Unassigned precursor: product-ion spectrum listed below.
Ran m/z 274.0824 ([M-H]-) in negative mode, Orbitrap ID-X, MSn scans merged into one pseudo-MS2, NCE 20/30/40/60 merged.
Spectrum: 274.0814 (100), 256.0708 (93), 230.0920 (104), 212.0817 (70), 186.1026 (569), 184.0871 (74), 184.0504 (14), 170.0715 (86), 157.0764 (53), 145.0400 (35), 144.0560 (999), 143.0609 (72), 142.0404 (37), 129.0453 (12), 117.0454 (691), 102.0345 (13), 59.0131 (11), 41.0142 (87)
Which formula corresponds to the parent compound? C13H13N3O4. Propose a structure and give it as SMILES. C(=O)(O)C(CCC(=O)O)Nc1ncnc2ccccc12.
